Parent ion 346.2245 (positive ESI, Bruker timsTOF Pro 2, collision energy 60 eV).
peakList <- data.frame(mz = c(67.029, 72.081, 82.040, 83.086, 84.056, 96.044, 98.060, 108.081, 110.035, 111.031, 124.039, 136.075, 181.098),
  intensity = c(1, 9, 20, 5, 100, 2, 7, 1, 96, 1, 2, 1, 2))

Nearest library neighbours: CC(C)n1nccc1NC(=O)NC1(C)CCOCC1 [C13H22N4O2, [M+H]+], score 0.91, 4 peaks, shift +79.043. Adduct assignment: [M+H]+. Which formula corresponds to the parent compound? C18H27N5O2. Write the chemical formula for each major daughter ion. 110.035 C4H4N3O+, 98.060 C5H8NO+, 84.056 C3H6N3+, 83.086 C6H11+, 82.040 C3H4N3+, 72.081 C4H10N+. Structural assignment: O=C(NCC1CC(=O)N(C2CC2)C1)Nc1ccnn1C1CCCCC1.
